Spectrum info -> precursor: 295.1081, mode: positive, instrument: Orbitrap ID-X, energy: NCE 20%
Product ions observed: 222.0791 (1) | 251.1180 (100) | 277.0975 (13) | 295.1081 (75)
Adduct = [M+H]+
Formula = C17H14N2O3
Fragments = 277.0975 C17H13N2O2+, 251.1180 C16H15N2O+
Smiles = CCn1cc(C(=O)O)c(=O)c2ccc(-c3ccncc3)cc21
Name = Rosoxacin
